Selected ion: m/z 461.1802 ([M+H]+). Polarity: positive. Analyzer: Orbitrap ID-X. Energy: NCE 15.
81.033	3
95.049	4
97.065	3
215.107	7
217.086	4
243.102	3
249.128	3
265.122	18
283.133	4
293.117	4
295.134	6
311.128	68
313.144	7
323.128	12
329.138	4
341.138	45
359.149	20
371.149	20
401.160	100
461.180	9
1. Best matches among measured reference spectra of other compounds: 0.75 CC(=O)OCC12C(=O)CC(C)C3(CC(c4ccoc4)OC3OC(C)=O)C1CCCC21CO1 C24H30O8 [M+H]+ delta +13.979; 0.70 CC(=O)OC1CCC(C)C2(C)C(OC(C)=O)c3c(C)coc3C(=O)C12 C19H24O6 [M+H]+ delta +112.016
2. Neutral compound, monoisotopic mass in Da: 460.1733
3. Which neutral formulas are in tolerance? C24H28O9 (-0.9 ppm), C27H31Cl2FO (-1.5 ppm), C17H34ClN2O8P (-2.6 ppm), C19H32Cl2F2N2O4 (+4.8 ppm); 133 CHNOPSFCl formulas within 5 ppm
4. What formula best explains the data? C24H28O9
5. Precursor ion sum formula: C24H29O9+
6. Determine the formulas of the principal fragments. 401.160 C22H25O7+, 371.149 C21H23O6+, 359.149 C20H23O6+, 341.138 C20H21O5+, 323.128 C20H19O4+, 313.144 C19H21O4+, 311.128 C19H19O4+, 215.107 C14H15O2+
7. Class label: Terpene lactones
8. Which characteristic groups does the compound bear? ester; lactone; ketone; furan; epoxide
9. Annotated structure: CC(=O)OCC12C(=O)CC(C)C3(CC(c4ccoc4)OC3=O)C1CCC(OC(C)=O)C21CO1
10. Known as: Teucryeminone
11. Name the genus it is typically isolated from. Teucrium
